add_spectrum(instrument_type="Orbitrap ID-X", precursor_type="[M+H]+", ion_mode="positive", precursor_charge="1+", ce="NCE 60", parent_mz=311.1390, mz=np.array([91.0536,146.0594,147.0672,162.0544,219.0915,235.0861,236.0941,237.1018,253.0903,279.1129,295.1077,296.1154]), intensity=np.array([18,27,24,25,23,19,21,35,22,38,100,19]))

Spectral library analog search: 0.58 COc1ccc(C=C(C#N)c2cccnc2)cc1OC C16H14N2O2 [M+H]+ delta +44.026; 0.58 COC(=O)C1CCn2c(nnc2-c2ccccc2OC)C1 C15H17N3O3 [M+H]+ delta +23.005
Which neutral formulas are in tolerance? C18H18N2O3 (-0.1 ppm), C14H22F3O2P (+2.5 ppm), C13H21F3N2OS (-3.0 ppm), C12H24Cl2N4O (-3.2 ppm), C13H18F4N2O2 (+4.1 ppm); 20 CHNOPSFCl formulas within 5 ppm
Anyone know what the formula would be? C18H18N2O3
Parent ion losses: CH3 (a methyl radical) to 296.1154; CH4O (methanol) to 279.1129
Top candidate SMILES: COc1ccc(-c2n[nH]c(C)c2-c2ccccc2OC)c(O)c1
